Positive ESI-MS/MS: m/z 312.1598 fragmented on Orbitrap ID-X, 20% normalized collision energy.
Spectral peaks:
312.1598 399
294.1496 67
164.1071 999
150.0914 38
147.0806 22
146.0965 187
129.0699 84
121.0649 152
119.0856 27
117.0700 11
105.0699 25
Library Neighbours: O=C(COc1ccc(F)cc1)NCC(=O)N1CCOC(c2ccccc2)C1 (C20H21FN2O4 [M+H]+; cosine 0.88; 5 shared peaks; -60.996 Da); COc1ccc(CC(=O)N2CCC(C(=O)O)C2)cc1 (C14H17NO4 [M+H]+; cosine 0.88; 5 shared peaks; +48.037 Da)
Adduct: [M+H]+
Neutral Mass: 311.1521
Formula: C19H21NO3
Fragments: 294.1496 C19H20NO2+; 164.1071 C10H14NO+; 146.0965 C10H12N+; 129.0699 C10H9+; 121.0649 C8H9O+
Neutral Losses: H2O (water) to 294.1496
Smiles: COc1ccc(CC(=O)NCC2Cc3ccccc3CO2)cc1
